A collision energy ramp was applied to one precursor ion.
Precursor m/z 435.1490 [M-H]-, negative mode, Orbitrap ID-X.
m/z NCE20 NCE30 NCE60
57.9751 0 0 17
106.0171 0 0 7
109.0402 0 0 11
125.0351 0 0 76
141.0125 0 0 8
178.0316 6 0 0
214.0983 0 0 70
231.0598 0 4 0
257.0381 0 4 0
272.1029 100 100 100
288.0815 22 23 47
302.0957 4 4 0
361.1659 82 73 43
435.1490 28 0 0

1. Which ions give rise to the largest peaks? 288.0815 C14H14N3O2S-, 214.0983 C12H12N3O-, 109.0402 C5H5N2O-, 57.9751 CNS-
2. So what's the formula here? C23H24N4O3S
3. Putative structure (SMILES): Cc1ccc(NC(=O)c2cnc(SCC(=O)NCc3ccccc3)n(C)c2=O)cc1C
